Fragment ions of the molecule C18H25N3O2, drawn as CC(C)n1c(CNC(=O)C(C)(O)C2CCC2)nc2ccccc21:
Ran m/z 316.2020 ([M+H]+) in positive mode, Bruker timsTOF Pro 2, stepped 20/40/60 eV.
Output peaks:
- Strong, above 30% of base peak: 131.0608 [C8H7N2+],173.1077 [C11H13N2+],316.2026 [C18H26N3O2+]
- Medium, 5-30%: 81.0705 [C6H9+],104.0500 [C7H6N+],174.0665 [C9H8N3O+],190.1343 [C11H16N3+],216.1135 [C12H14N3O+]
Ion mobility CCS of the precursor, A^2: 178.7
